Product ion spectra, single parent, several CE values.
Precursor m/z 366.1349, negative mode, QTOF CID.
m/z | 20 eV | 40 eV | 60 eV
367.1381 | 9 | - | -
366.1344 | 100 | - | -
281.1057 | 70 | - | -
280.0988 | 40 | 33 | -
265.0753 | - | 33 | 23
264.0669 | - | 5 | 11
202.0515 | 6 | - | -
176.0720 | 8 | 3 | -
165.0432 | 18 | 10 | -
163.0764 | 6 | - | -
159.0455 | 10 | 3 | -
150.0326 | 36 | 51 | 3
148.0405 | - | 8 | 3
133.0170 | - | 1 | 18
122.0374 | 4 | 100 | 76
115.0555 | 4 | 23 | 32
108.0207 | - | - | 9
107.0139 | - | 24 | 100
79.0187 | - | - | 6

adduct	[M-H]-
formula	C21H21NO5
smiles	C=CCOc1ccc(C(=O)NC2(C(=O)O)Cc3ccccc3C2)cc1OC
name	2-[3-methoxy-4-(prop-2-en-1-yloxy)benzamido]-2,3-dihydro-1H-indene-2-carboxylic acid
